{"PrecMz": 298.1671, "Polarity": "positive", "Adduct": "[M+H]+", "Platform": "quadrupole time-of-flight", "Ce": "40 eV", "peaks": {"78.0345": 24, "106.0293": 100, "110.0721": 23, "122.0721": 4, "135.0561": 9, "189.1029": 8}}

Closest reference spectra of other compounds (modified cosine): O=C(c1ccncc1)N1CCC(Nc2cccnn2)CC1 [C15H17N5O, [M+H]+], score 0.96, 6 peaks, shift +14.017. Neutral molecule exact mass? 297.1590. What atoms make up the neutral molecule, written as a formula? C16H19N5O. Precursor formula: C16H20N5O+. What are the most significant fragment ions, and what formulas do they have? 110.0721 C5H8N3+; 106.0293 C6H4NO+; 78.0345 C5H4N+. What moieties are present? amide; pyridine; piperidine. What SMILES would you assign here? c1cc(C(=O)N2CCC(Nc3ccc(C)nn3)CC2)ccn1.
